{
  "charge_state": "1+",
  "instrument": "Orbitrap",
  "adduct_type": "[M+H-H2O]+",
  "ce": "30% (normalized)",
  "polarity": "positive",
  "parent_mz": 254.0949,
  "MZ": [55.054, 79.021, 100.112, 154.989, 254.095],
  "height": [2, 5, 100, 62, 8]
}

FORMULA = C13H18ClNO3
RDBE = 5
SMILES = CCN(CC(C)(C)O)C(=O)c1cc(Cl)ccc1O
